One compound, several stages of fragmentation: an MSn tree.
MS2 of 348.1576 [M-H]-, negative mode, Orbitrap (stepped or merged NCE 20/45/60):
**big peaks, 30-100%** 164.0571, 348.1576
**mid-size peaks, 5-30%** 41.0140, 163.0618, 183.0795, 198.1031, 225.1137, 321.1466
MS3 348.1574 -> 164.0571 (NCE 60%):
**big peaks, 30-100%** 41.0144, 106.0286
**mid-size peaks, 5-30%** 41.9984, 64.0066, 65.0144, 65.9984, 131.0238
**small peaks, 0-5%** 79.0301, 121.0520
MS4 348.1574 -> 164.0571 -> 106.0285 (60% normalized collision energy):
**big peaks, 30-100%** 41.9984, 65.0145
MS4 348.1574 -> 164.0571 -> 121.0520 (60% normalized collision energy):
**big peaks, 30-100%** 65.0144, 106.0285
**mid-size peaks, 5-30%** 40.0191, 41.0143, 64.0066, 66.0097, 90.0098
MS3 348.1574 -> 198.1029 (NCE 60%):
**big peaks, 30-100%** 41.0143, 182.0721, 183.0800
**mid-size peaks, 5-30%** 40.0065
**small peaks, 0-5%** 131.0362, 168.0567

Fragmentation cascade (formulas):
C18H18N7O- -(C12H12N2)-> C6H6N5O- -(C2H4NO)-> C4H2N4-
C18H18N7O- -(C12H12N2)-> C6H6N5O- -(CHNO)-> C5H5N4-
C18H18N7O- -(C6H6N4O)-> C12H12N3-
Suggest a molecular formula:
C18H19N7O
Tentative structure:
Cc1ccc(C)c(-n2ncc(Nc3nc4c(cnn4C)c(=O)[nH]3)c2C)c1
